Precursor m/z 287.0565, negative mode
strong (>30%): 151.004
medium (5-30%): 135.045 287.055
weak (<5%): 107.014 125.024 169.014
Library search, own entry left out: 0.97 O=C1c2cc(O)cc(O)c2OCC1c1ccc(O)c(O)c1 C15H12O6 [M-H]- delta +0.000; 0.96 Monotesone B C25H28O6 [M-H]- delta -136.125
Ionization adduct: [M-H]-
Anyone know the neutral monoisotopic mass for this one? 288.0634
Formula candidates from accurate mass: C15H12O6 (+1.3 ppm), C16H8N4O2 (-3.3 ppm), C9H13FN6S2 (+3.7 ppm); 24 CHNOPSFCl formulas within 5 ppm
Predicted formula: C15H12O6
State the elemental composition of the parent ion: C15H11O6-
Assigned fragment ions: 151.004 C7H3O4-; 135.045 C8H7O2-; 125.024 C6H5O3-
Biosynthetic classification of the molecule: Shikimates and Phenylpropanoids > Flavonoids
What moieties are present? ketone; phenol; benzene ring
Give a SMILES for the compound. O=C1CC(c2ccc(O)c(O)c2)Oc2cc(O)cc(O)c21
Putative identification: Eriodictyol
Instrument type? Orbitrap ID-X
Which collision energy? 20% (normalized)
